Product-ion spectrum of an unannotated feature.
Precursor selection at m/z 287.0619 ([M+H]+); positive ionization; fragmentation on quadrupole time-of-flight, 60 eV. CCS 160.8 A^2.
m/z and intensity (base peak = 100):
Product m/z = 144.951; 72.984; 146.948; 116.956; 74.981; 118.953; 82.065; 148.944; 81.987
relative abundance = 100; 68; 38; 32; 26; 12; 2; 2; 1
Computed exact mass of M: 286.0543
Identify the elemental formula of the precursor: C12H16ClN2O2S+
Write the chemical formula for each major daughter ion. 144.951 C5H2ClOS+; 116.956 C4H2ClS+
Note: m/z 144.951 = C5H2ClOS+
What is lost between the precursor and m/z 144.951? C7H14N2O
MolecularFormula: C12H15ClN2O2S
From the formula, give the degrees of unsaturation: 6
Which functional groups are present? amide, piperidine, thiophene, aryl chloride
Identified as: 2-[1-(5-chlorothiophene-2-carbonyl)piperidin-4-yl]acetamide
Give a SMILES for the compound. NC(=O)CC1CCN(C(=O)c2ccc(Cl)s2)CC1
